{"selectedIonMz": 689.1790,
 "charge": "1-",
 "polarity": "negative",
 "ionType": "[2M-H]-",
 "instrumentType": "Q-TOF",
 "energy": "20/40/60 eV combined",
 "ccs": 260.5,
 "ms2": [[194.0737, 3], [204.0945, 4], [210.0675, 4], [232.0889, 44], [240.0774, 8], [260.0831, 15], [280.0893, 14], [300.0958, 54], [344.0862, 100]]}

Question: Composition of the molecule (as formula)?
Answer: C14H14F3N3O4
Question: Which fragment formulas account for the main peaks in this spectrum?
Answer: 344.0862 C14H13F3N3O4-, 210.0675 C12H8N3O-, 194.0737 C9H9FN3O-
Question: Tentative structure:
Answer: Cc1nn(C)c(C)c1C(NC(=O)c1cc(C(=O)O)co1)C(F)(F)F
